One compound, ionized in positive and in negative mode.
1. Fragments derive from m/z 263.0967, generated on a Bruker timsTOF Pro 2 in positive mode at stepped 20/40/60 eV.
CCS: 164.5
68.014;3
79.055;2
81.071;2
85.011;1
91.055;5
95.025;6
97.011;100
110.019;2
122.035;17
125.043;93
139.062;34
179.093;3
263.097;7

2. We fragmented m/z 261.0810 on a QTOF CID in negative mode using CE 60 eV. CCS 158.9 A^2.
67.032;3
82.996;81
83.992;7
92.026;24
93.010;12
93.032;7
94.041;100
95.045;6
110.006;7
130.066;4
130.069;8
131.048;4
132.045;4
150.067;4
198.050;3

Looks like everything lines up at 262.0894 from 263.0967 as [M+H]+, 262.0883 from 261.0810 as [M-H]- neutral.
State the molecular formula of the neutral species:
C12H14N4OS
What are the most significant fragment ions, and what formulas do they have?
from the [M-H]- precursor, 150.067 C7H8N3O-; 110.006 C5H4NS-; 94.041 C4H4N3-; 92.026 C4H2N3-; 82.996 C4H3S-
2D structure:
CCC(NC(=O)c1cncnc1N)c1cccs1
